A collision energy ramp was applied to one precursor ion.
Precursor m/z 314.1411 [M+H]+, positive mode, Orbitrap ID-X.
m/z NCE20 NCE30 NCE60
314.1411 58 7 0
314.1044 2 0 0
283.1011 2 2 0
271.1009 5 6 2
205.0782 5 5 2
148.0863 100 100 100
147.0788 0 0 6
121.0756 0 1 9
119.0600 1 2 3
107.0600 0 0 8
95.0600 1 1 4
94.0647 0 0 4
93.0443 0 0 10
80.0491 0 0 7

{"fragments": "148.0863 C8H10N3+", "formula": "C16H16FN5O", "smiles": "Cc1ccc(N2CC(N(C)c3nc4ccc(F)cc4o3)C2)nn1"}
